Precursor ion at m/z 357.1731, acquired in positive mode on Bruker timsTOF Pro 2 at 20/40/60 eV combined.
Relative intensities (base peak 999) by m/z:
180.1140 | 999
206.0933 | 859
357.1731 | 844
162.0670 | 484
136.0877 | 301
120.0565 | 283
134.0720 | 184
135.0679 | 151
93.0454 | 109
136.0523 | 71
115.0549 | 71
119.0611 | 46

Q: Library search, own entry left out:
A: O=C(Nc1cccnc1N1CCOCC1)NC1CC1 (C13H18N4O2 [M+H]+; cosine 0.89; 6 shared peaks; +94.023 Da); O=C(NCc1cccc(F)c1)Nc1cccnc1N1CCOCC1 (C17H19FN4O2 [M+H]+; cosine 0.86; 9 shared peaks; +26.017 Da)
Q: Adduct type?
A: [M+H]+
Q: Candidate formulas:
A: C19H21FN4O2 (+2.7 ppm), C14H22ClFN8 (+5.1 ppm), C13H26F2N4O3S (-10.0 ppm); 61 CHNOPSFCl formulas within 10 ppm
Q: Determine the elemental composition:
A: C19H21FN4O2
Q: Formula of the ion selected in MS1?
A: C19H22FN4O2+
Q: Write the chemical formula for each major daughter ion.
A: 206.0933 C10H12N3O2+
Q: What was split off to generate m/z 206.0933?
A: C9H10FN
Q: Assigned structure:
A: O=C(Nc1cccnc1N1CCOCC1)NC1CC1c1cccc(F)c1
Q: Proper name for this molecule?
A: 3-[(1R,2S)-2-(3-fluorophenyl)cyclopropyl]-1-[2-(morpholin-4-yl)pyridin-3-yl]urea
